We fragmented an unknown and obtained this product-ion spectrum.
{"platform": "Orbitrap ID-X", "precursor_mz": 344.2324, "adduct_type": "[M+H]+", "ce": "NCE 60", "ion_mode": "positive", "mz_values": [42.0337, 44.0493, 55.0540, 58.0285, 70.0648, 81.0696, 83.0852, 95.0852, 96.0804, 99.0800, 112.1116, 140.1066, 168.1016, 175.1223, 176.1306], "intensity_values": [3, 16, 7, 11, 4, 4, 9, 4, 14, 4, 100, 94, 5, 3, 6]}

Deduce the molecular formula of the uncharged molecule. C20H29N3O2
Please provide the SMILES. O=C1CCCCCCN1CC(=O)N1CCCCCC1c1ccncc1
